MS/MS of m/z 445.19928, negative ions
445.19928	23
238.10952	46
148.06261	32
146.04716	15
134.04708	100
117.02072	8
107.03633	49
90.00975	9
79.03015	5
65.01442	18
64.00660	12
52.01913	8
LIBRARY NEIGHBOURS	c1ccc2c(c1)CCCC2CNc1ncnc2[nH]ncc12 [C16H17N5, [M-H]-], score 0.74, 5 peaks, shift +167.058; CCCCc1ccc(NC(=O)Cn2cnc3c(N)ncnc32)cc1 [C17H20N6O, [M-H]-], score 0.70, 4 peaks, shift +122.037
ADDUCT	[M-H]-
FORMULA	C24H26N6O3
SMILES	COc1cc(OC)cc(C(=O)NCCn2ncc3c(NCCc4ccccc4)ncnc32)c1
INSTRUMENT	Orbitrap ID-X, MSn scans merged into one pseudo-MS2
COLLISION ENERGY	stepped or merged NCE 20/40/45/60
